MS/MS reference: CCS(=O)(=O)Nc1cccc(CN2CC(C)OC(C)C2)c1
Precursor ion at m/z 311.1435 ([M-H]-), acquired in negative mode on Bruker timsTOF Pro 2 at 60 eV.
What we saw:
92.0502:6 C6H6N-
102.0360:7 C7H4N-
102.0381:5
103.0410:4
103.0430:8 C7H5N-
105.0590:100 C7H7N-
120.0449:12
168.0105:6
183.0109:3
217.1337:9 C13H17N2O-
219.1486:10 C13H19N2O-
219.1538:6
CCS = 181.5
